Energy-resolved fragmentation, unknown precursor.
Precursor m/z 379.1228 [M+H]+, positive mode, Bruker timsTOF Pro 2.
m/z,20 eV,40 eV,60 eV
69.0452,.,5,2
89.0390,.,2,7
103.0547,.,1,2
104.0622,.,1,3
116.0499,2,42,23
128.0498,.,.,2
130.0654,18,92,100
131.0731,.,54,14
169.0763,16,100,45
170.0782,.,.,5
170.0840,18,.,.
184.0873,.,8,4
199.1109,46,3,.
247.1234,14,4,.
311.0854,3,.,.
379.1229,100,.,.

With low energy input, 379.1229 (C20H19N4O2S+) is the prominent product ion; with high energy input, 130.0654 (C9H8N+) is.
fragments	170.0840 C11H10N2+, 169.0763 C11H9N2+, 131.0731 C9H9N+, 130.0654 C9H8N+, 116.0499 C8H6N+
formula	C20H18N4O2S
smiles	N#Cc1cccc(CS(=O)(=O)N2CC(n3ccnc3)Cc3ccccc32)c1
